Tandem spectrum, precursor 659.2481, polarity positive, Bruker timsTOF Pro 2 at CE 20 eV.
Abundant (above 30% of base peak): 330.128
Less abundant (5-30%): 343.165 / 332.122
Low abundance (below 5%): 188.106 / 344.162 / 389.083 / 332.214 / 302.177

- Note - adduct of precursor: [2M+H]+
- what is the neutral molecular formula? C17H19N3O2S
- From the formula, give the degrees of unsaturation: 10
- Key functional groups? amide, benzene ring, thiazole
- Tentative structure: Cc1ncc(C(=O)NCc2cccc(NC(=O)C3CCC3)c2)s1
- Common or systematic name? N-[(3-cyclobutaneamidophenyl)methyl]-2-methyl-1,3-thiazole-5-carboxamide
